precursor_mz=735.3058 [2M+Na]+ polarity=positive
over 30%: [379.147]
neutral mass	356.1572
formula	C15H19F3N6O
instrument	Bruker timsTOF Pro 2
collision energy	40 eV
ccs	252.6
